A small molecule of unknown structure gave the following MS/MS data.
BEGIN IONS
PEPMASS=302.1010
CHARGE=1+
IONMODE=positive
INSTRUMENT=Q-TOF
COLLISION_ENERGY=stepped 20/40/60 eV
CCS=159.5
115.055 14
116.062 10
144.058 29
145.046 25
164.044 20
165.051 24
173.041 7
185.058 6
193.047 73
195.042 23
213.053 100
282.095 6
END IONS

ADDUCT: [M+H]+
NEUTRAL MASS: 301.0926
PRECURSOR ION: C14H15F3NO3+
FRAGMENTS: 213.053 C11H8F3O+; 193.047 C11H7F2O+; 165.051 C10H7F2+
FORMULA: C14H14F3NO3
RDBE: 7
GROUPS: carboxylic acid; amide; benzene ring; trifluoromethyl
SMILES: CN(CC(=O)O)C(=O)C1CC1c1ccccc1C(F)(F)F
